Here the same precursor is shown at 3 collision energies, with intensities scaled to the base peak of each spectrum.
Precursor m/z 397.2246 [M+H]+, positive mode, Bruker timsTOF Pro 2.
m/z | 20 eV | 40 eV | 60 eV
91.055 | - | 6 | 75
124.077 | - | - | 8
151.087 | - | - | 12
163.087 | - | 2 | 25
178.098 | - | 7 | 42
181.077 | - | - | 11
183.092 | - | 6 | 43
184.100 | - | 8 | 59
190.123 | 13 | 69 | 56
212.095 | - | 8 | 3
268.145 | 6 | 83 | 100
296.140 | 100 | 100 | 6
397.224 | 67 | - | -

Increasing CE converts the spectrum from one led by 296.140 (C17H18N3O2+) to one led by 268.145 (C16H18N3O+).
Question: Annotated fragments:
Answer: 296.140 C17H18N3O2+, 268.145 C16H18N3O+, 190.123 C12H16NO+, 184.100 C12H12N2+, 183.092 C12H11N2+, 181.077 C12H9N2+, 178.098 C9H12N3O+, 163.087 C9H11N2O+
Question: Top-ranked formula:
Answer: C22H28N4O3
Question: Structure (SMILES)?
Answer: O=C(Nc1ccc(N2CCOCC2)cn1)C(c1ccccc1)N1CCC(O)CC1
